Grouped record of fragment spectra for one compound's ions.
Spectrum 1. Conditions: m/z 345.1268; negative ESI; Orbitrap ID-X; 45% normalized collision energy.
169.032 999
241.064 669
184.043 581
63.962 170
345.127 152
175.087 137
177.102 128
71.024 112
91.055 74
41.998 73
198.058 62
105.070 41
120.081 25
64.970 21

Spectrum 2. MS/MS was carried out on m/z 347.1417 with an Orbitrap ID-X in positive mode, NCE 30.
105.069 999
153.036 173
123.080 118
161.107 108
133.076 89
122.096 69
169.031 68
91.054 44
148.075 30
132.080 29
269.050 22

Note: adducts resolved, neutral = 346.1341 from 345.1268 as [M-H]-; 346.1344 from 347.1417 as [M+H]+.
Question: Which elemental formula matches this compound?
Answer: C18H22N2O3S
Question: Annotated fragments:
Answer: from the [M-H]- precursor, 241.064 C10H13N2O3S-; 184.043 C8H10NO2S-; 175.087 C10H11N2O-; 169.032 C8H9O2S-; 63.962 O2S-
Question: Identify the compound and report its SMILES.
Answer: Cc1ccc(C)c(S(=O)(=O)NCC(=O)NCCc2ccccc2)c1
